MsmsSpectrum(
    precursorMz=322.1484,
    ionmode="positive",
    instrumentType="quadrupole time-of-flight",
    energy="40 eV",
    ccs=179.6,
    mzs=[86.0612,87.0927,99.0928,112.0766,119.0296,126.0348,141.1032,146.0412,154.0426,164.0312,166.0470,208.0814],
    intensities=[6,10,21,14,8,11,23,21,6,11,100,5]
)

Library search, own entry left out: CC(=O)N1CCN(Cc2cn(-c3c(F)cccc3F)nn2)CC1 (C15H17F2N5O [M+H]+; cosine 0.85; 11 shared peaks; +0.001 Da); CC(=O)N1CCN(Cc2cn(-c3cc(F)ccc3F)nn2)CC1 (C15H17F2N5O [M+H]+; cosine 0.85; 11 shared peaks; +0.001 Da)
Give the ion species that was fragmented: [M+H]+
Provide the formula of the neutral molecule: C15H17F2N5O
How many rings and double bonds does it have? 9
What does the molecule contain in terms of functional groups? amide, tertiary amine, benzene ring, piperazine, aryl fluoride
Structure, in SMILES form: CC(=O)N1CCN(Cc2cn(-c3ccc(F)c(F)c3)nn2)CC1
